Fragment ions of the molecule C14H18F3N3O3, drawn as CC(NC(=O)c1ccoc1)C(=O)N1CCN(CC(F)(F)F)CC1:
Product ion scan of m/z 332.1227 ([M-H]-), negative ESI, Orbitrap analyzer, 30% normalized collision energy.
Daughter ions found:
strong (>30%): 136.0398 [C7H6NO2-] 164.0346 [C8H6NO3-] 332.1220 [C14H17F3N3O3-]
medium (5-30%): 108.0452 [C6H6NO-] 127.0671 [C6H8FN2-] 129.0465 207.0772 [C10H11N2O3-] 312.1162 [C14H16F2N3O3-]
